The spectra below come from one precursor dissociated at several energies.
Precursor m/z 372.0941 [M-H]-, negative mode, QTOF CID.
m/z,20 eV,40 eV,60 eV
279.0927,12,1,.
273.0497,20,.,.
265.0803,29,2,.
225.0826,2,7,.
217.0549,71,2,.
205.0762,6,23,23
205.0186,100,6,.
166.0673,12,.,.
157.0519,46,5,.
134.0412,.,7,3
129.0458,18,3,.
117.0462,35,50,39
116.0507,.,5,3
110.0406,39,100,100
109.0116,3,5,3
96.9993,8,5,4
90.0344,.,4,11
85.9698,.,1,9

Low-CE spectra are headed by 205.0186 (C8H5N4OS-); high-CE spectra are headed by 110.0406 (C6H5FN-).
Fragment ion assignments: 217.0549 C10H9N4S-, 205.0186 C8H5N4OS-, 166.0673 C9H9FNO-, 157.0519 C8H5N4-, 110.0406 C6H5FN-, 90.0344 C6H4N-. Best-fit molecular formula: C17H16FN5O2S. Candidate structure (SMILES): CC(C(=O)Nc1ccccc1F)S(=O)Cc1nnnn1-c1ccccc1.
